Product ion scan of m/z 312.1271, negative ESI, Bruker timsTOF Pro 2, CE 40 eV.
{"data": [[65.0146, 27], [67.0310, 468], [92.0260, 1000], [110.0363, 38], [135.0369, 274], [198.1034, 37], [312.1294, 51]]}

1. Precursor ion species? [M-H]-
2. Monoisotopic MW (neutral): 313.1339
3. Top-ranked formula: C16H16FN5O
4. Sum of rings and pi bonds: 11
5. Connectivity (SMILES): N#Cc1ccc(N2CCCC(NC(=O)c3cn[nH]c3)C2)c(F)c1
